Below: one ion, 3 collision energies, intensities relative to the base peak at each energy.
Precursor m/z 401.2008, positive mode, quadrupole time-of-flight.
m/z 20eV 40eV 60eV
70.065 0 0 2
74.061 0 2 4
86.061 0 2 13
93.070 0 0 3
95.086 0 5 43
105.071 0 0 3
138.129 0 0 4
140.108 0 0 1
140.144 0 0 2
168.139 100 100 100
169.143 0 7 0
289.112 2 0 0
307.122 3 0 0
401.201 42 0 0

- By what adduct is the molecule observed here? [M+H]+
- Which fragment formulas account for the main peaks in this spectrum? 168.139 C10H18NO+, 95.086 C7H11+, 86.061 C4H8NO+
- Assigned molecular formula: C21H28N4O2S
- Compound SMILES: Cc1ccc(CNC(=O)c2nnc(CN3CCOC4(CCCCC4)C3)s2)cc1
